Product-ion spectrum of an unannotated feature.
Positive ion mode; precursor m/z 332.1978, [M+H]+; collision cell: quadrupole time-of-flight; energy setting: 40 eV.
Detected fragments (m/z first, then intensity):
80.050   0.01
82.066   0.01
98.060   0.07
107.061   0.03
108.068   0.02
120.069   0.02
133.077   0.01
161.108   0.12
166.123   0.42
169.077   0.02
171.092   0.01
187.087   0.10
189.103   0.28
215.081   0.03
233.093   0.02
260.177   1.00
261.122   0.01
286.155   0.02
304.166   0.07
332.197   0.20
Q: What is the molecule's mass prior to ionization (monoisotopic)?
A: 331.1896
Q: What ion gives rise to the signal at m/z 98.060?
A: C5H8NO+
Q: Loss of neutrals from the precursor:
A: C2H4 (ethylene) to 304.166
Q: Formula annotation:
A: C18H25N3O3
Q: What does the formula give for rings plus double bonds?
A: 8
Q: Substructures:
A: ester; amide; pyridine; piperidine; pyrrolidine
Q: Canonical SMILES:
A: CCOC(=O)c1cnccc1N1CCC(C(=O)N2CCCC2)CC1
